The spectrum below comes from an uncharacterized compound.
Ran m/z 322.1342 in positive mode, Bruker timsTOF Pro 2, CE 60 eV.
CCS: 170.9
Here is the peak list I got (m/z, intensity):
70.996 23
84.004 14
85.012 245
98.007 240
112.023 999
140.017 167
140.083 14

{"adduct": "[M+H]+", "formula": "C14H19N5O2S", "groups": "amide, morpholine, thiazole", "smiles": "CCc1n[nH]c(C2CN(C(=O)CCc3cscn3)CCO2)n1"}
